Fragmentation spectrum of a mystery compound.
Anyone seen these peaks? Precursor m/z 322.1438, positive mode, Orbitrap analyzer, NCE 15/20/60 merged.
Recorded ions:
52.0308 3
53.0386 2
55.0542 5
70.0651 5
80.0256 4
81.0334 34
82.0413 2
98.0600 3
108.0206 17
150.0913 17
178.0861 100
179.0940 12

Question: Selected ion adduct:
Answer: [M+H]+
Question: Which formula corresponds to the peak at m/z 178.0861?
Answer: C10H12NO2+
Question: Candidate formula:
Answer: C20H19NO3
Question: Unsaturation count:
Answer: 12
Question: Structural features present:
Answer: amide; benzene ring; pyrrolidine; furan
Question: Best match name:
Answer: 1-naphthyl [5-(pyrrolidin-1-ylcarbonyl)-2-furyl]methyl ether
Question: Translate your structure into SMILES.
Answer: O=C(c1ccc(COc2cccc3ccccc23)o1)N1CCCC1
